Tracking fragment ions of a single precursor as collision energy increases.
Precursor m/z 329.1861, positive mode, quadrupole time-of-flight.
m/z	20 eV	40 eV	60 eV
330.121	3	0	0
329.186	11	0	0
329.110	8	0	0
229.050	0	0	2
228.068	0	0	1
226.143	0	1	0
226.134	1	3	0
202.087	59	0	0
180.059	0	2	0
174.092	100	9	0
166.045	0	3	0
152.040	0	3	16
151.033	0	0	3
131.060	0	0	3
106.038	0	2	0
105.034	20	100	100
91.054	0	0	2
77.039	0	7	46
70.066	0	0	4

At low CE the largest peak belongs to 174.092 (C11H12NO+); by high CE, 105.034 (C7H5O+) is largest.
1. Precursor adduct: [M+H-NH3]+
2. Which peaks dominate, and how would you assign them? 202.087 C12H12NO2+; 174.092 C11H12NO+; 105.034 C7H5O+; 77.039 C6H5+
3. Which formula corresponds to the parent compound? C19H27N3O3
4. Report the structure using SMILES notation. NC(=O)C1(O)CCN(Cc2cccc(C(=O)N3CCCCC3)c2)CC1
5. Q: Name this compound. 4-hydroxy-1-{[3-(piperidine-1-carbonyl)phenyl]methyl}piperidine-4-carboxamide
